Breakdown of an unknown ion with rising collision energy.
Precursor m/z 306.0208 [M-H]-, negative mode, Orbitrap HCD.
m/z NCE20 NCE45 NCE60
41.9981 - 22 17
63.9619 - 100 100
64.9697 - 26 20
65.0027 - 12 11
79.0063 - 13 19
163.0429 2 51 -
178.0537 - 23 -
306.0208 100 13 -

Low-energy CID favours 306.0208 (C11H13ClNO5S-), whereas high-energy CID favours 63.9619 (O2S-).
Formula: C11H14ClNO5S
Smiles: O=C(NS(=O)(=O)CC1CCCCO1)c1ccc(Cl)o1
